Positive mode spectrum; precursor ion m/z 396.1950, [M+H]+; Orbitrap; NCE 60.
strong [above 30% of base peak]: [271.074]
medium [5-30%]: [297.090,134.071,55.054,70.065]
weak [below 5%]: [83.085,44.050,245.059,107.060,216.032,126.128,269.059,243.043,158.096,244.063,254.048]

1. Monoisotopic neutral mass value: 395.1877
2. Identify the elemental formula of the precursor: C22H27ClN5+
3. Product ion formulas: 297.090 C16H14ClN4+; 271.074 C14H12ClN4+; 83.085 C6H11+; 70.065 C4H8N+; 55.054 C4H7+
4. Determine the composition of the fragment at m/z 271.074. C14H12ClN4+
5. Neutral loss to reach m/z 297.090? C6H13N
6. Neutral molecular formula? C22H26ClN5
7. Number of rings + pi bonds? 12
8. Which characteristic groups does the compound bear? tertiary amine, aniline nitrogen, benzene ring, piperazine, pyrazole, aryl chloride
9. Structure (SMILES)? Clc1ccc(-c2cc3c(N4CCN(C5CCCCC5)CC4)nccn3n2)cc1
